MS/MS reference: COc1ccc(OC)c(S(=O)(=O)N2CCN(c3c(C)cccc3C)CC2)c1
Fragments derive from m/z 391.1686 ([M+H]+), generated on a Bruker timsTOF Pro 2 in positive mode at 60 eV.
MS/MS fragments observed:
mz	Intensity (%)
105.0702	5
132.0813	7
133.0890	6
148.1129	100
CCS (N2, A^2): 190.8
